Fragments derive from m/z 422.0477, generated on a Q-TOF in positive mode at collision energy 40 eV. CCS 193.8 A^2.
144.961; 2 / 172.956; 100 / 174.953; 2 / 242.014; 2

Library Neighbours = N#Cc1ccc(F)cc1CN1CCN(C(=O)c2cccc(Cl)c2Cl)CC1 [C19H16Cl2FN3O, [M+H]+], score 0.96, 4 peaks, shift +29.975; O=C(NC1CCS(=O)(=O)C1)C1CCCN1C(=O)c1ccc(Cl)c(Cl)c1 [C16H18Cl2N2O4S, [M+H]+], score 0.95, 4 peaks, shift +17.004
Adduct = [M+H]+
Formula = C19H14Cl2FN3O3
Smiles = O=C(c1cc(Cl)ccc1Cl)N1CCCC1c1nc(-c2ccc(O)cc2F)no1
